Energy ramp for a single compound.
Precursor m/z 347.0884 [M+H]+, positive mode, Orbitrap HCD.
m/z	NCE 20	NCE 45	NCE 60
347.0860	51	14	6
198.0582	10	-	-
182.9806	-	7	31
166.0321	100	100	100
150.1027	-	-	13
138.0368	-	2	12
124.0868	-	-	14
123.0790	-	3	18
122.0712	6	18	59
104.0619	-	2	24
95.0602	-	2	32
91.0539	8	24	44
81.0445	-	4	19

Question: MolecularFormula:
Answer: C17H18N2O2S2
Question: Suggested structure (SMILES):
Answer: COC(=O)c1c(NC(=S)NCc2ccccc2)sc2c1CCC2
